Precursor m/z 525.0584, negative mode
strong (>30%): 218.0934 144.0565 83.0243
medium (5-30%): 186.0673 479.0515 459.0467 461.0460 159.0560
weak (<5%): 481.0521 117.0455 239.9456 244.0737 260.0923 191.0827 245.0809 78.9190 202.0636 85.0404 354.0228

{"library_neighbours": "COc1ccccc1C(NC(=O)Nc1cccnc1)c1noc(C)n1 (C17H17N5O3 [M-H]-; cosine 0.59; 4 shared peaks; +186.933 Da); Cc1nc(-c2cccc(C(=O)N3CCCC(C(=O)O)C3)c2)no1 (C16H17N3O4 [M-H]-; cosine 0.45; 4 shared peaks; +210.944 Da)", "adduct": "[M+HCOO]-", "formula": "C20H19BrF2N4O3", "fragments": "479.0515 C20H18BrF2N4O3-; 459.0467 C20H17BrFN4O3-; 218.0934 C11H12N3O2-; 186.0673 C10H8N3O-; 83.0243 C3H3N2O-", "rdbe": "12", "smiles": "COc1ccccc1C(NC(=O)NC(c1ccc(Br)cc1)C(F)F)c1noc(C)n1", "name": "1-[(1R)-1-(4-bromophenyl)-2,2-difluoroethyl]-3-[(2-methoxyphenyl)(5-methyl-1,2,4-oxadiazol-3-yl)methyl]urea", "instrument": "Bruker timsTOF Pro 2", "collision_energy": "stepped 20/40/60 eV", "ccs": "213.5"}
